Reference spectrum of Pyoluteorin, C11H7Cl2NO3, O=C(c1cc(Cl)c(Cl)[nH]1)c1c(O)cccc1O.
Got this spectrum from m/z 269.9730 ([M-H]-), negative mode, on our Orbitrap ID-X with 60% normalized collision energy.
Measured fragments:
41.003;6 65.039;14 67.018;5
91.018;57 109.029;90 133.956;100
135.008;22 233.996;4
